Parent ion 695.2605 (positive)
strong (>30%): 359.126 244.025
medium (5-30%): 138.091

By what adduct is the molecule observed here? [2M+Na]+. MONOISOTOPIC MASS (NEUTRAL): 336.1353. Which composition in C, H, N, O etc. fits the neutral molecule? C16H21ClN4O2. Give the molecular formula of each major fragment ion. 138.091 C8H12NO+. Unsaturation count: 8. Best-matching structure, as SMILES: Cn1c(CNC(=O)N2CCCC(CO)C2)nc2cccc(Cl)c21. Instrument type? Bruker timsTOF Pro 2. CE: 60 eV. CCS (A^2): 245.3.
